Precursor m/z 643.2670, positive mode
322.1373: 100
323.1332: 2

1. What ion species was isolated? [2M+H]+
2. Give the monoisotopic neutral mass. 321.1289
3. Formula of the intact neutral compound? C16H17F2N3O2
4. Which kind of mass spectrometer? Bruker timsTOF Pro 2
5. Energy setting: 20 eV
6. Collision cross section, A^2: 232.8
